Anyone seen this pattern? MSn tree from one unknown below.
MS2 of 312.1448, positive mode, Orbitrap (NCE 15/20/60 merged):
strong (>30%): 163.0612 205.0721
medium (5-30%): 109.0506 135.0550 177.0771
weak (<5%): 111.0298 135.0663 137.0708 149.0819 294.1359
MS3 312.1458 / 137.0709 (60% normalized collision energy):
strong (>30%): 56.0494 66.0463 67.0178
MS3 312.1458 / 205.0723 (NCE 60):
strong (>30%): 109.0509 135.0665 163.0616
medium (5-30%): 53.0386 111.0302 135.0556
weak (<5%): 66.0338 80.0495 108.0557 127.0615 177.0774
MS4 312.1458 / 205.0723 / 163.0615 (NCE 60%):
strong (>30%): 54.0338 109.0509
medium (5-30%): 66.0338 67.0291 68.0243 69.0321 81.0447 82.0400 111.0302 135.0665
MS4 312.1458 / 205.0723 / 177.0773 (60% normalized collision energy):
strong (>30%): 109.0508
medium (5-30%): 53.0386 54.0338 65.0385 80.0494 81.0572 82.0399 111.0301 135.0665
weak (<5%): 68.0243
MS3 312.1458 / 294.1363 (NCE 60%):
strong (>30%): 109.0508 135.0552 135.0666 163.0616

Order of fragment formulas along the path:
C16H18N5O2+, minus C7H9N gives C9H9N4O2+, minus C2H2O gives C7H7N4O+
C16H18N5O2+, minus C7H9N gives C9H9N4O2+, minus CO gives C8H9N4O+
C16H18N5O2+, minus H2O gives C16H16N5O+
- Ion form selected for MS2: [M+H]+
- Determine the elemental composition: C16H17N5O2
- Structure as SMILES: Cc1ccc(NC(=O)CCc2c(C)nc3nc[nH]n3c2=O)cc1
